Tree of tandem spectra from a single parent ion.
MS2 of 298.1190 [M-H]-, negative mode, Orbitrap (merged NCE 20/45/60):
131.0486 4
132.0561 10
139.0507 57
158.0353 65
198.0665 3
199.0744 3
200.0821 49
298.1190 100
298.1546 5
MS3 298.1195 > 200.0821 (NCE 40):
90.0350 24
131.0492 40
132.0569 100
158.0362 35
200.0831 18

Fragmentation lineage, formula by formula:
C16H16N3O3- -(C5H6O2)-> C11H10N3O-
1. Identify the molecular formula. C16H17N3O3
2. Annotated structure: O=C(Nc1cccc(-c2noc(C3CCCO3)n2)c1)C1CC1
